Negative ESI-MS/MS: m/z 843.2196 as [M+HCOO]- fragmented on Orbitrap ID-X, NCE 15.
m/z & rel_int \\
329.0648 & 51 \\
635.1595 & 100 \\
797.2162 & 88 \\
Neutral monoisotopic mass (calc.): 798.2219. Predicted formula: C35H42O21. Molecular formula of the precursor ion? C36H43O23-. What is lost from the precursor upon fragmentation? CH2O2 (formic acid from the adduct) to 797.2162. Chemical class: Flavonoids / Flavonoid glycosides. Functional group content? ester, phenol, alcohol, glycoside, benzene ring. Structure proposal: CC(=O)OCC1OC(Oc2c(-c3ccc(O)cc3)oc3cc(OC4OC(CO)C(O)C(O)C4O)cc(O)c3c2=O)C(OC2OC(C)C(O)C(O)C2O)C(O)C1O.
